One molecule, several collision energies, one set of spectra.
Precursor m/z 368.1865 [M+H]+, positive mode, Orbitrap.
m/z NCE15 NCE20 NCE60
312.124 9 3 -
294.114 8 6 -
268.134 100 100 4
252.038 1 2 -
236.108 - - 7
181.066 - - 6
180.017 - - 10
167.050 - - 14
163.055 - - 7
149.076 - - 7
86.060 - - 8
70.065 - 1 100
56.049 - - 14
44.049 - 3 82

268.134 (C14H19FNO3+) rules the low-energy spectrum, and 70.065 (C4H8N+) rules the high-energy one.
Fragments: 268.134 C14H19FNO3+, 167.050 C9H8FO2+, 70.065 C4H8N+, 56.049 C3H6N+, 44.049 C2H6N+
Formula: C19H26FNO5
Smiles: C1C(CO)C(c2ccc(F)c(C(=O)OC)c2)CCN1C(=O)OC(C)(C)C
